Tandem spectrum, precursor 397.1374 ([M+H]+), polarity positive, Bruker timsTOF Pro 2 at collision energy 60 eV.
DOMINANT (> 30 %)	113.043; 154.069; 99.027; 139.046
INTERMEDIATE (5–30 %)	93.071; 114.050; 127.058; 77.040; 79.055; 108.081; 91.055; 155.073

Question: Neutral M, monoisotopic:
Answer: 396.1290
Question: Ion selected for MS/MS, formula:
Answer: C17H25N4O3S2+
Question: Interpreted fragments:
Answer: 154.069 C8H12NS+; 139.046 C7H9NS+
Question: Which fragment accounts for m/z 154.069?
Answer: C8H12NS+
Question: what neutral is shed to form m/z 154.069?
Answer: C9H13N3O3S
Question: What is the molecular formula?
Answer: C17H24N4O3S2
Question: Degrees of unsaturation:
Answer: 8
Question: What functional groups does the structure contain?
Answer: sulfonamide; thiazole; pyrimidine
Question: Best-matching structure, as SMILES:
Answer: CCS(=O)(=O)N1CCc2c(ncn(Cc3nc(C(C)(C)C)cs3)c2=O)C1
